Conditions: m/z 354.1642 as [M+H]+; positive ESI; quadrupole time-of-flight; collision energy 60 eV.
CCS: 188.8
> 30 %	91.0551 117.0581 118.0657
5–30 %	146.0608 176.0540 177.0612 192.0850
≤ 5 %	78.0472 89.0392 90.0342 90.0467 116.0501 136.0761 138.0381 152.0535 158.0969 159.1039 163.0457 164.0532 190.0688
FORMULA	C20H23N3OS
SMILES	O=C(c1cncc(C2CC2)c1)N1CCCC(c2nc3c(s2)CCC3)C1
NAME	3-(3-{4H,5H,6H-cyclopenta[d][1,3]thiazol-2-yl}piperidine-1-carbonyl)-5-cyclopropylpyridine
